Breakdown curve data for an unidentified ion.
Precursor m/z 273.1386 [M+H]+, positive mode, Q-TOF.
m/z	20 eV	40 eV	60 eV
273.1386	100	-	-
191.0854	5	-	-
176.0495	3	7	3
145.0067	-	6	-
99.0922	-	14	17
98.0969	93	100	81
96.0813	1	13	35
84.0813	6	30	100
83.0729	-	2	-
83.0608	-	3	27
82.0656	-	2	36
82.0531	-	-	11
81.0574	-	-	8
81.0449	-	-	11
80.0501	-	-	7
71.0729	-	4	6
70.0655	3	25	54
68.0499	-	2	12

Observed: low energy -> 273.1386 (C11H21N4O2S+) base peak; high energy -> 84.0813 (C5H10N+) base peak.
Formula	C11H20N4O2S
Smiles	CN1CCCC(N(C)S(=O)(=O)c2cn(C)cn2)C1
